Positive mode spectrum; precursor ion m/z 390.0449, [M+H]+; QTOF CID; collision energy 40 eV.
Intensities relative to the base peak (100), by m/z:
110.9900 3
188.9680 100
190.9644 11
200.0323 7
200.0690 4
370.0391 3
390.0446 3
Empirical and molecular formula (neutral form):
C16H14F3NO3S2
Structure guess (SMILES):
c1ccc(C(F)(F)F)c2c1N(C(=O)c1csc(S(C)(=O)=O)c1)CCC2
